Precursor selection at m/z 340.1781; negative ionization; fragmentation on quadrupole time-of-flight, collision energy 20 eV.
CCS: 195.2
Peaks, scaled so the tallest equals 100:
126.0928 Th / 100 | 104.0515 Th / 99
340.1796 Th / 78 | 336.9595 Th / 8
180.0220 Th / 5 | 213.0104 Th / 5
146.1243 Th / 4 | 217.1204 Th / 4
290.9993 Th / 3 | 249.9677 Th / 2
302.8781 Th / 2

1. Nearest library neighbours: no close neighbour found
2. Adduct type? [M-H]-
3. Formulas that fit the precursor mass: C18H23N5O2 (+0.6 ppm), C12H29Cl2N7 (-2.3 ppm), C16H28N3O3P (-4.3 ppm), C18H28FNO2S (+8.5 ppm), C15H27N5O2S (-9.3 ppm); 30 CHNOPSFCl formulas within 10 ppm
4. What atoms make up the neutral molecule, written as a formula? C18H23N5O2
5. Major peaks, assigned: 126.0928 C7H12NO-; 104.0515 C7H6N-
6. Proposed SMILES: O=C(Cn1cnc(NC(=O)C2CCCCC2)n1)NCc1ccccc1
